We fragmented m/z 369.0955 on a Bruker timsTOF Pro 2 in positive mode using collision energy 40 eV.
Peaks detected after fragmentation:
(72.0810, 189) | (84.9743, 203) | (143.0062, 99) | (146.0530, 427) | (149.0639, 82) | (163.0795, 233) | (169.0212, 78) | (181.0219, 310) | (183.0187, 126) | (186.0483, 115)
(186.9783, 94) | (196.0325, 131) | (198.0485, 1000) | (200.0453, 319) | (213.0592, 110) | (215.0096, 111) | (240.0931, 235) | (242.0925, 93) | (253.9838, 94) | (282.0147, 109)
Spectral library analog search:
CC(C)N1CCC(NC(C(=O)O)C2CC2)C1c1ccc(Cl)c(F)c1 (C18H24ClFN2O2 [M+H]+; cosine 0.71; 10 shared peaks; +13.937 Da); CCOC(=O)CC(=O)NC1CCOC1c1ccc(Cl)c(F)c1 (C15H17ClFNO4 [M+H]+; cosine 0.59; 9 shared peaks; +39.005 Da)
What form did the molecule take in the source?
[M+H]+
Mass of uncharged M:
368.0874
Predicted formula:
C16H18ClFN4OS
Annotated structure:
CC(C)N1CCC(NC(=O)c2csnn2)C1c1ccc(Cl)c(F)c1
Proper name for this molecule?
N-[2-(4-chloro-3-fluorophenyl)-1-(propan-2-yl)pyrrolidin-3-yl]-1,2,3-thiadiazole-4-carboxamide
